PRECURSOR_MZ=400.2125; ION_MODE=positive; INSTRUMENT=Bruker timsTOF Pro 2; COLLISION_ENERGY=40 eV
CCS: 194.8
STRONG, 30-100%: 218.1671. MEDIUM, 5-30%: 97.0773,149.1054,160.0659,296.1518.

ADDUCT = [M+Na]+
CANDIDATE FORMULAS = C13H30F3N5O4 (-4.5 ppm), C22H27N5O (+4.6 ppm), C18H32FNO6 (+5.1 ppm); 32 CHNOPSFCl formulas within 10 ppm
FORMULA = C22H27N5O
FRAGMENTS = 218.1671 C13H20N3+; 149.1054 C7H14N2Na+; 97.0773 C5H9N2+
NAME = 1-{1-[3-(4-methylphenyl)-1,2,4-oxadiazol-5-yl]ethyl}-4-[(3-methylpyridin-2-yl)methyl]piperazine
SMILES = c1cc(-c2noc(C(C)N3CCN(Cc4ncccc4C)CC3)n2)ccc1C
